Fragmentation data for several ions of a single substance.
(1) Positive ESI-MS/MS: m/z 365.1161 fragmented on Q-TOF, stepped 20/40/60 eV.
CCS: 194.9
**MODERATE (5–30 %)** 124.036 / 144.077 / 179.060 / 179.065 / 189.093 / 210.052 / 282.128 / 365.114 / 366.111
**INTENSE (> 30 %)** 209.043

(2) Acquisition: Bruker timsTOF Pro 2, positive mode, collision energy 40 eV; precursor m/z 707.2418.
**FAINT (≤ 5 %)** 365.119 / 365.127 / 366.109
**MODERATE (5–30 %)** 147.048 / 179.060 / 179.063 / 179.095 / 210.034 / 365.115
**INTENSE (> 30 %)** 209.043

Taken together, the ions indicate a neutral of 342.1269 from 365.1161 as [M+Na]+; 342.1263 from 707.2418 as [2M+Na]+.
FORMULA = C16H18N6OS
FRAGMENTS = from the [M+Na]+ precursor, 210.052 C9H7N4NaO+, 209.043 C9H6N4NaO+
SMILES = s1c(C)cnc1C(C)CNC(=O)Nc1ccc(-n2cccn2)nc1
